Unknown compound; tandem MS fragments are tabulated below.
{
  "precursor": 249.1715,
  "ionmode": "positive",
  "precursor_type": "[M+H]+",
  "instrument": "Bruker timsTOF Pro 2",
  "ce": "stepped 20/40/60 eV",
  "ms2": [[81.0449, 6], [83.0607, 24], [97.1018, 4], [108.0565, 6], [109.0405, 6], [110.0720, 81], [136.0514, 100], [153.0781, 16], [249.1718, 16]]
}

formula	C13H20N4O
smiles	Cc1ncc(NC(=O)NC(C)(C)C2CCC2)cn1
